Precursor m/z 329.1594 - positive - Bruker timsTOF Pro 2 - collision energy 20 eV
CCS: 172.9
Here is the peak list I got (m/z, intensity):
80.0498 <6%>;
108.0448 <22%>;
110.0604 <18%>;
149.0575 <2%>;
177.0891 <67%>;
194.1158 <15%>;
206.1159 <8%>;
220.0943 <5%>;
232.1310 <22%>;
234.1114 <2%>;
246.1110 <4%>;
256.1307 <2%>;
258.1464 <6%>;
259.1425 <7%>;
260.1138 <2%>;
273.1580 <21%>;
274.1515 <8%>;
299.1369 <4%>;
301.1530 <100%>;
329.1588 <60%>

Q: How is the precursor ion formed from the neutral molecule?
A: [M+H]+
Q: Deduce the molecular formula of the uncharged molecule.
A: C15H19F3N4O
Q: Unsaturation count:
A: 7
Q: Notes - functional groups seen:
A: amide, piperidine, pyrrolidine, trifluoromethyl
Q: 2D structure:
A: C=CCn1cc(C(=O)N2C3CCC2CC(CC(F)(F)F)C3)nn1
